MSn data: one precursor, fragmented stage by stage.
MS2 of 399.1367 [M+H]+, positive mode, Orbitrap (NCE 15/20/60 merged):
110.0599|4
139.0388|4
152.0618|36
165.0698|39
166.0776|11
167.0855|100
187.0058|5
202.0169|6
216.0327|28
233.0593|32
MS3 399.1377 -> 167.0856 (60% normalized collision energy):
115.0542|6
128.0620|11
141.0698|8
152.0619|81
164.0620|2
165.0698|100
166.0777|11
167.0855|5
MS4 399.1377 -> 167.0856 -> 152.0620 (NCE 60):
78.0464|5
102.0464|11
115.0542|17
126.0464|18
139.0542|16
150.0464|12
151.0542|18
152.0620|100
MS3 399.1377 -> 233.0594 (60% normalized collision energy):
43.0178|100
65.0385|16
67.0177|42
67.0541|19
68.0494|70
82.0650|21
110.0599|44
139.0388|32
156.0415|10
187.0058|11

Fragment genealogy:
C21H23N2O4S+ -(C8H12N2O4S)-> C13H11+ -(CH3)-> C12H8+
C21H23N2O4S+ -(C13H10)-> C8H13N2O4S+
1. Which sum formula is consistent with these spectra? C21H22N2O4S
2. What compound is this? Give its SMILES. C(=O)(c1c(C)oc(C)c1S(N)(=O)=O)N(C)Cc1ccccc1-c1ccccc1
